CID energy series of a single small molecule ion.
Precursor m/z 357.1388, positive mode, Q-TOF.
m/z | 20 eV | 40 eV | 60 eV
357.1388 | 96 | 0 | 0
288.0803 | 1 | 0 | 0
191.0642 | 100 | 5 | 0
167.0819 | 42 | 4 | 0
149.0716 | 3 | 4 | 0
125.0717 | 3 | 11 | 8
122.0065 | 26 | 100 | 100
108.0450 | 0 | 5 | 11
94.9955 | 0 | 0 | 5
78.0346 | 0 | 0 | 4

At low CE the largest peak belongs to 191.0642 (C10H11N2S+); by high CE, 122.0065 (C6H4NS+) is largest.
Adduct	[M+H]+
Fragments	191.0642 C10H11N2S+; 167.0819 C8H11N2O2+; 125.0717 C6H9N2O+; 122.0065 C6H4NS+; 108.0450 C6H6NO+
Formula	C18H20N4O2S
Smiles	CC(=O)NCc1cc(OC2CCN(Cc3cc(C#N)cs3)C2)ccn1
